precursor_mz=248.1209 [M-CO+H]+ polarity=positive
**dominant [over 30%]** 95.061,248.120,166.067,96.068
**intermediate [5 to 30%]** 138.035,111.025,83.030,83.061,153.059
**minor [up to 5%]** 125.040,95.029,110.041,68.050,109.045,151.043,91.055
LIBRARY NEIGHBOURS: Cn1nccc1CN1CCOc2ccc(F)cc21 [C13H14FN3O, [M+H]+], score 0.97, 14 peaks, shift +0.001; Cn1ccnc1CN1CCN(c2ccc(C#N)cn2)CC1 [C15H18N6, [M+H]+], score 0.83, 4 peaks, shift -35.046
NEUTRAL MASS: 275.1092
FORMULA: C14H17N3OS
SMILES: Cc1cn2c(n1)CCC(NC(=O)Cc1cccs1)C2
INSTRUMENT: Bruker timsTOF Pro 2
COLLISION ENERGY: stepped 20/40/60 eV
CCS: 156.4
